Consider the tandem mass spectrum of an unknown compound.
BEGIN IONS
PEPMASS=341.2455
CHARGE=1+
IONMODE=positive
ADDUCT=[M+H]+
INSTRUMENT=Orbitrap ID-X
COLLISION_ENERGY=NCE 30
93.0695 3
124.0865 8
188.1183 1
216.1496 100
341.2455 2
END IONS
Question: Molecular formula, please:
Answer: C19H28N6
Question: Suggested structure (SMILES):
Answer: Cc1cc(C)nc(N2C3CCC2CC(n2cc(C(C)(C)C)nn2)C3)n1
